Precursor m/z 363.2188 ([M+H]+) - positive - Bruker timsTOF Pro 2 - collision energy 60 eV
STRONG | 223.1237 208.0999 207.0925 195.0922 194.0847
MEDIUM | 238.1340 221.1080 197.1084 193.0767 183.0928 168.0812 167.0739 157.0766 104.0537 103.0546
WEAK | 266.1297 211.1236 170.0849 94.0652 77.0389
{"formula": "C22H26N4O", "smiles": "O=C(NC1CC=CCC1)N1CCC(c2nccc(-c3ccccc3)n2)CC1"}
